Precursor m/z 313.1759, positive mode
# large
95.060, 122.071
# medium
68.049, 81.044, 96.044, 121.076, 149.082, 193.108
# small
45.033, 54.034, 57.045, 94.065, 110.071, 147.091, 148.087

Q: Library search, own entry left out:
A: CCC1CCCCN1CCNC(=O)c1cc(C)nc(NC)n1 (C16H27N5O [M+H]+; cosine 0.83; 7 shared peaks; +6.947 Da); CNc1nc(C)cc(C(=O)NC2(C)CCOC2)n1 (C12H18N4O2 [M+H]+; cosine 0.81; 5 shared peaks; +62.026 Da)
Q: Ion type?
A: [M+H]+
Q: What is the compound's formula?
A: C16H20N6O
Q: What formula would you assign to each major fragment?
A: 193.108 C9H13N4O+; 149.082 C7H9N4+; 122.071 C6H8N3+; 121.076 C7H9N2+; 96.044 C5H6NO+; 95.060 C5H7N2+; 81.044 C4H5N2+; 68.049 C4H6N+
Q: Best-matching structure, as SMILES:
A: CNc1nc(C)cc(C(=O)N2CCN(c3ccccn3)CC2)n1
Q: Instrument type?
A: Orbitrap ID-X
Q: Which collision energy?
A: NCE 60
